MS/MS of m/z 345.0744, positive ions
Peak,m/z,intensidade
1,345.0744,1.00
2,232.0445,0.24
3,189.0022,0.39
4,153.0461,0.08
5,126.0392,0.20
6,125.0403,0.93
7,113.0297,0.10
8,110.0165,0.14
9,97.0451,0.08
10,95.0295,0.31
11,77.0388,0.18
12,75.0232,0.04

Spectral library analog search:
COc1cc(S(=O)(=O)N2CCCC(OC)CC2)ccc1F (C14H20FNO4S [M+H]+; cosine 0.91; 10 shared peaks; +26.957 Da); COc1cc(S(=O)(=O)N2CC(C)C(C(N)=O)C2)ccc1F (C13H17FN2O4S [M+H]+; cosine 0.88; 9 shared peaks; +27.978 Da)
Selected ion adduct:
[M+H]+
Neutral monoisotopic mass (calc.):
344.0665
Candidate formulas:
C11H18F2N2O4S2 (-1.4 ppm), C14H17FN2O3S2 (+1.9 ppm), C10H18Cl2N4O5 (+4.9 ppm), C12H8F4N6O2 (+7.7 ppm); 116 CHNOPSFCl formulas within 10 ppm
Which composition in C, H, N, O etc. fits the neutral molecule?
C14H17FN2O3S2
Note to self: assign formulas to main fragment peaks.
189.0022 C7H6FO3S+; 125.0403 C7H6FO+; 95.0295 C6H4F+
Putative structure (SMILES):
COc1cc(S(=O)(=O)N(C)CCc2ncc(C)s2)ccc1F
Instrument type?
Bruker timsTOF Pro 2
Energy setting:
20/40/60 eV combined
Collision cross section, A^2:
175.6
